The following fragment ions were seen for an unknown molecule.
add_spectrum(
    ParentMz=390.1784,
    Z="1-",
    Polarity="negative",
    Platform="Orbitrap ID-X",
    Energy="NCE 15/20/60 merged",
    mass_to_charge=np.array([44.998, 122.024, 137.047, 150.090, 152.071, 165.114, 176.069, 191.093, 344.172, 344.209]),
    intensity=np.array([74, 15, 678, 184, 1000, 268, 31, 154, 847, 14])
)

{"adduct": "[M+HCOO]-", "fragments": "344.172 C17H22N5O3-", "formula": "C17H23N5O3", "rdbe": "9", "smiles": "COc1cc(NC(=O)Nc2c(C)nc(N(C)C)nc2C)cc(OC)c1"}
